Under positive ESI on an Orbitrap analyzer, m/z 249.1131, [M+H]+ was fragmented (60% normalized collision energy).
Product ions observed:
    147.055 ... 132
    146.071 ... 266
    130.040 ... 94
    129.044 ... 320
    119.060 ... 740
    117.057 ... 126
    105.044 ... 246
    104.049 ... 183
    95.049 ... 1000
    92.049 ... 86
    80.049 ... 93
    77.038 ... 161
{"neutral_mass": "248.1062", "precursor_ion": "C15H13N4+", "fragments": "129.044 C8H5N2+, 105.044 C6H5N2+, 77.038 C6H5+", "diagnostic_ions": "77.038 = phenyl", "formula": "C15H12N4", "rdbe": "12", "groups": "benzene ring", "smiles": "Cc1nc2ccccc2nc1N=Nc1ccccc1"}
